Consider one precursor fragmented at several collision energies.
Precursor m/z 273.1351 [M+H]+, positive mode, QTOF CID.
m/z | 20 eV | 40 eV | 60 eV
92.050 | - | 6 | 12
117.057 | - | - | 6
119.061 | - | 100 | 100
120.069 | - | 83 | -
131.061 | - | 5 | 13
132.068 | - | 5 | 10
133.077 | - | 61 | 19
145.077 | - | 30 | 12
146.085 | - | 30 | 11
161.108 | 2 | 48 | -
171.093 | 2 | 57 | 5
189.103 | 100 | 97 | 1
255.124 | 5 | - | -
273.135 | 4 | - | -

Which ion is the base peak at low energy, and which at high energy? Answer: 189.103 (C11H13N2O+) and 119.061 (C7H7N2+), respectively.
Which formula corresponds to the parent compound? C14H16N4O2
Proposed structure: n1oc(CNc2ccccc2N2CCCC2=O)nc1C
